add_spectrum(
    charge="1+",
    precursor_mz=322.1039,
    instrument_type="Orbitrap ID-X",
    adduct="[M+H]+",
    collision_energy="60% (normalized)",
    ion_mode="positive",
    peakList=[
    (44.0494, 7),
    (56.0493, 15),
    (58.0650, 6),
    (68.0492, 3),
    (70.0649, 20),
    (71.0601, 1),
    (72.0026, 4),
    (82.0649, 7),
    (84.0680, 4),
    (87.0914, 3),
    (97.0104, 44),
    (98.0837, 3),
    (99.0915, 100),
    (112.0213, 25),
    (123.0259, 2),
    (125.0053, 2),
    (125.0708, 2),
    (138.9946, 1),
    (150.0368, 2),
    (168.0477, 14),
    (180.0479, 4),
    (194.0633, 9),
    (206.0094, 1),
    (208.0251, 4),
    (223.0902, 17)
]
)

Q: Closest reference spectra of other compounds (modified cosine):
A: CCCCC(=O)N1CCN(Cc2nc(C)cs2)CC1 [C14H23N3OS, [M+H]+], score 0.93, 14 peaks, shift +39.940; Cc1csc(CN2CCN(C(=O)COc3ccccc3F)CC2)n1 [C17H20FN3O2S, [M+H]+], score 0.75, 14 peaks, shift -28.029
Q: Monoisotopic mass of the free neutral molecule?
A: 321.0970
Q: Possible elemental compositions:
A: C12H15ClF3N5 (-0.6 ppm), C15H19N3OS2 (-1.0 ppm), C14H15N3O6 (+1.7 ppm), C17H14F3NO2 (-3.2 ppm); 32 CHNOPSFCl formulas within 5 ppm
Q: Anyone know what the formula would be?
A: C15H19N3OS2
Q: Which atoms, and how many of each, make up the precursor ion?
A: C15H20N3OS2+
Q: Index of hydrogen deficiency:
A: 8
Q: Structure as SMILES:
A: Cc1csc(CN2CCN(C(=O)Cc3cccs3)CC2)n1
